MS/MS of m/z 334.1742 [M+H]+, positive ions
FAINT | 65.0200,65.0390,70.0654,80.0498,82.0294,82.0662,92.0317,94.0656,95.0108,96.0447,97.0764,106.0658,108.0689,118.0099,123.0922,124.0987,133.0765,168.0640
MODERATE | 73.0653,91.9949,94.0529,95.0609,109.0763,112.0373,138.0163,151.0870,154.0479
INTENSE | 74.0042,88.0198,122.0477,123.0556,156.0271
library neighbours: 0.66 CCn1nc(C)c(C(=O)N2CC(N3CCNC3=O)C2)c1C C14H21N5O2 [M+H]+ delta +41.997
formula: C15H22F3N3O2
fragments: 156.0271 C4H5F3NO2+; 151.0870 C8H11N2O+; 138.0163 C4H3F3NO+; 123.0556 C6H7N2O+; 122.0477 C6H6N2O+; 109.0763 C6H9N2+; 95.0609 C5H7N2+; 94.0529 C5H6N2+
smiles: CCn1nc(C)c(C(=O)N2CC(C(F)(F)F)OC(C)(C)C2)c1C
instrument: Bruker timsTOF Pro 2
collision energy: 60 eV
ccs: 178.7
